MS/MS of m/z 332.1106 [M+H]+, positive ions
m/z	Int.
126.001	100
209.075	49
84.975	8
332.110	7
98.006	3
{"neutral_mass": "331.1024", "candidate_formulas": "C13H21N3O3S2 (+2.7 ppm), C9H17F3N5O3P (+3.7 ppm), C8H13F4N7O3 (+5.2 ppm); 62 CHNOPSFCl formulas within 10 ppm", "formula": "C13H21N3O3S2", "precursor_ion": "C13H22N3O3S2+", "fragments": "209.075 C10H13N2OS+; 126.001 C5H4NOS+", "rdbe": "5", "smiles": "CCS(=O)(=O)N(C)C1CCN(C(=O)c2csnc2C)CC1", "instrument": "Bruker timsTOF Pro 2", "collision_energy": "stepped 20/40/60 eV", "ccs": "171.7"}
